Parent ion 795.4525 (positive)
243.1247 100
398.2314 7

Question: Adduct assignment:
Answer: [2M+H]+
Question: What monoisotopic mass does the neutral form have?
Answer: 397.2226
Question: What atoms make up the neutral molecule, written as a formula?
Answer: C20H27N7O2
Question: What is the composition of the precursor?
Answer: C40H55N14O4+
Question: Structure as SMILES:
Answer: c1(C(C)C)nn(-c2nc(C)cc(C)n2)cc1C(=O)N1CCC2C(C1)NC(=O)N2C
Question: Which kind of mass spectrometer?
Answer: Bruker timsTOF Pro 2
Question: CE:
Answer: 60 eV
Question: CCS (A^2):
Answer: 269.9
